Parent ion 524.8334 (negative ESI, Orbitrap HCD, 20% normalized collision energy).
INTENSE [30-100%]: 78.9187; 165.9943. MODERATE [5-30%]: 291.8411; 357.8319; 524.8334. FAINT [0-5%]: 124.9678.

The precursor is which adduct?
[M-H]-
What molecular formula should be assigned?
C13H6Br2F6N2O2S
Structure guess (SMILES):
Cc1nc(C(F)(F)F)c(C(=O)Nc2c(Br)cc(OC(F)(F)F)cc2Br)s1
Name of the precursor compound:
Thifluzamide
